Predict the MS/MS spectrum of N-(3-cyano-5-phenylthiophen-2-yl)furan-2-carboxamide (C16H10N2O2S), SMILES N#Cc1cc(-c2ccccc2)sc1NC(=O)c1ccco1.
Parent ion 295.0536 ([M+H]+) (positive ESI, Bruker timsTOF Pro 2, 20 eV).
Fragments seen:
1) '95.013': 1.000 "C5H3O2+"
2) '199.033': 0.059 "C11H7N2S+"
3) '227.028': 0.138 "C12H7N2OS+"
4) '252.048': 0.027 "C15H10NOS+"
5) '267.059': 0.061 "C15H11N2OS+"
6) '277.043': 0.509 "C16H9N2OS+"
7) '295.054': 0.686 "C16H11N2O2S+"
